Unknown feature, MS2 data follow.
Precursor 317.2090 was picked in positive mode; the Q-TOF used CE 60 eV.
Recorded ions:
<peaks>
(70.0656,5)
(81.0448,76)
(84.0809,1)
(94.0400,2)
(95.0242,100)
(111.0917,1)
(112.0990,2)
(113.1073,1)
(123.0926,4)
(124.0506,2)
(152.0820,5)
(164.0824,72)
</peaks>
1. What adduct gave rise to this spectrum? [M+H]+
2. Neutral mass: 316.2012
3. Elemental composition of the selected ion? C16H25N6O+
4. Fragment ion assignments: 164.0824 C8H10N3O+; 95.0242 C4H3N2O+; 81.0448 C4H5N2+
5. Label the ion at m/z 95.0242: C4H3N2O+
6. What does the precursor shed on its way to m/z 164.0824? C8H15N3
7. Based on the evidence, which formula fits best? C16H24N6O
8. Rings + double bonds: 8
9. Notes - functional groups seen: amide; tertiary amine; imidazole; pyrazole
10. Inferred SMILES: CC(C)n1ccnc1CN1CCCN(C(=O)c2cc[nH]n2)CC1
